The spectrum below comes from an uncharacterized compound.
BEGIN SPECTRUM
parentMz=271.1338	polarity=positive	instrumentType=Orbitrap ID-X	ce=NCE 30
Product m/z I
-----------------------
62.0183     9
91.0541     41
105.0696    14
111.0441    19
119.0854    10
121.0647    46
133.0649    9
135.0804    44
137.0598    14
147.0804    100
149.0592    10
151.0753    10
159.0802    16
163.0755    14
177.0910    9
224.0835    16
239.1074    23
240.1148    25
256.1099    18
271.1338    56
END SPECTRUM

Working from [M+H]+: M = 271.1338 - 1.0073 = 270.1265 Da.
11 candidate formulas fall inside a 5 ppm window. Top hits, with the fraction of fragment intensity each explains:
C14H19FO4 -0.8 ppm, 95%
C10H18N6OS +0.9 ppm, 88%
C17H18O3 +3.4 ppm, 98%
Formula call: C17H18O3 | +3.4 ppm | RDBE 9
How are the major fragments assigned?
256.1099 C16H16O3+, loss of a methyl radical (CH3)
240.1148 C16H16O2+, loss of CH3O
239.1074 C16H15O2+, loss of methanol (CH4O)
224.0835 C15H12O2+, loss of C2H7O
147.0804 C10H11O+, loss of C7H8O2
135.0804 C9H11O+, loss of C8H8O2
121.0647 C8H9O+, loss of C9H10O2
105.0696 C8H9+, loss of C9H10O3
91.0541 C7H7+, loss of C10H12O3; benzyl/tropylium
Identify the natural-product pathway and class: Shikimates and Phenylpropanoids > Stilbenoids > Monomeric stilbenes
Output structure COc1ccc(C=Cc2cc(OC)cc(OC)c2)cc1, formula C17H18O3.
